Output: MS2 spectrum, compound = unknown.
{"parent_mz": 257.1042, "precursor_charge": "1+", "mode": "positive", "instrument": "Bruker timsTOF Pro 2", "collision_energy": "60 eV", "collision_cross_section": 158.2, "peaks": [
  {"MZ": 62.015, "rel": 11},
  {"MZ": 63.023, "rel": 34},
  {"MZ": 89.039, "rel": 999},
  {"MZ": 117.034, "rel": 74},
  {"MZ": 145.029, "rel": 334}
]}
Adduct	[M+H]+
Neutral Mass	256.0960
Formula	C13H12N4O2
Groups	amide; benzene ring; furan
Smiles	c1ccc2occ(C(=O)NCc3ncn(C)n3)c2c1
